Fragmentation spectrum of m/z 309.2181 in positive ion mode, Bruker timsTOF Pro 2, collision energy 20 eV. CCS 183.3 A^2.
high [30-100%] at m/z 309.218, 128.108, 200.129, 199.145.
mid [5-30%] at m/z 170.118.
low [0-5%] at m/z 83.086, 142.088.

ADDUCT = [M+H]+
NEUTRAL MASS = 308.2100
PRECURSOR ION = C17H29N2O3+
FRAGMENTS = 199.145 C10H19N2O2+; 170.118 C9H16NO2+; 128.108 C7H14NO+
FORMULA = C17H28N2O3
RDBE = 5
GROUPS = amide; alcohol; pyrrolidine
SMILES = O=C(C1CN(C(=O)C2CCCCC2)C1)N1CCC(CCO)C1
